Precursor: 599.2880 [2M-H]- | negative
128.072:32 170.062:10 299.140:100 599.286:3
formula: C17H20N2O3
smiles: Cc1cccc2[nH]cc(CC(=O)N3CCC(C(=O)O)CC3)c12
instrument: Bruker timsTOF Pro 2
collision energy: 20/40/60 eV combined
ccs: 244.7
